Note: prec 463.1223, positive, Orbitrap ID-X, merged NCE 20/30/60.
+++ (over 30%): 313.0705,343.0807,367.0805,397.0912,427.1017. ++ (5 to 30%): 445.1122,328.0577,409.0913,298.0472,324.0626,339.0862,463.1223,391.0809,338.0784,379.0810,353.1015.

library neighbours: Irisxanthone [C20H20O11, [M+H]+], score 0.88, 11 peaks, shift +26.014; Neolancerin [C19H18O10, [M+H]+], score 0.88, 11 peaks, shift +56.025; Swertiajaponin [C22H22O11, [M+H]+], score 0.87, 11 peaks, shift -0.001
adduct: [M+H]+
formula: C22H22O11
fragments: 445.1122 C22H21O10+, 427.1017 C22H19O9+, 409.0913 C22H17O8+, 397.0912 C21H17O8+, 367.0805 C20H15O7+, 343.0807 C18H15O7+, 328.0577 C17H12O7+, 313.0705 C17H13O6+
class: Phenylpropanoids and polyketides / Flavonoids
smiles: COc1cc(-c2cc(=O)c3c(O)c(C4OC(CO)C(O)C(O)C4O)c(O)cc3o2)ccc1O
name: Isoscoparin
